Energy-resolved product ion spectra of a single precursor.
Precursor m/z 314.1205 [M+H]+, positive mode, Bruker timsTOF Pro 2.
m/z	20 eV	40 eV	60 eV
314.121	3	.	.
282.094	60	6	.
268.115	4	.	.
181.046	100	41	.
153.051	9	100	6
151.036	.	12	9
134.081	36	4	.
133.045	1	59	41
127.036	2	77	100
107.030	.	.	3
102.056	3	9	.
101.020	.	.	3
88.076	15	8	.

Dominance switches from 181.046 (C10H7F2O+) to 127.036 (C7H5F2+) across the collision energy range.
Can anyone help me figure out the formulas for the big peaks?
282.094 C14H14F2NO3+; 181.046 C10H7F2O+; 153.051 C9H7F2+; 151.036 C9H5F2+; 134.081 C5H12NO3+; 133.045 C9H6F+; 127.036 C7H5F2+; 88.076 C4H10NO+
What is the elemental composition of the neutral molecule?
C15H17F2NO4
Proposed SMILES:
COCCN(CC(=O)O)C(=O)C1CC1c1c(F)cccc1F
